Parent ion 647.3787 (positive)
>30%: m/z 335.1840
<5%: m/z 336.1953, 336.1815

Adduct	[2M+Na]+
Formula	C18H24N4O
Instrument	Bruker timsTOF Pro 2
Collision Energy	60 eV
Ccs	263.1
